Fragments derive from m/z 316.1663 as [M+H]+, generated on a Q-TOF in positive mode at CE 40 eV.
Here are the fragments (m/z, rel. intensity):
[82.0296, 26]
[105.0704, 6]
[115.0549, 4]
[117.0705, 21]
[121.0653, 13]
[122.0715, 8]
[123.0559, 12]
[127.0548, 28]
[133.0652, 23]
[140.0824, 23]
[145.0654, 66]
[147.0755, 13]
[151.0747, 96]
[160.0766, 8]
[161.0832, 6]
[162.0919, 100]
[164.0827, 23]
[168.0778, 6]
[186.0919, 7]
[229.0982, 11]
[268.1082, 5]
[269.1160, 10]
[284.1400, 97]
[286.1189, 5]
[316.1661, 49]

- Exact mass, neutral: 315.1583
- Which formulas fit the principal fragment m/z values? 284.1400 C16H18N3O2+; 162.0919 C10H12NO+; 145.0654 C10H9O+
- Based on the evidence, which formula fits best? C17H21N3O3
- What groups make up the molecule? phenol, methoxy, aniline nitrogen, benzene ring, pyrimidine
- Compound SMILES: COCc1nc(OC)cc(N2CCc3ccc(O)cc3CC2)n1
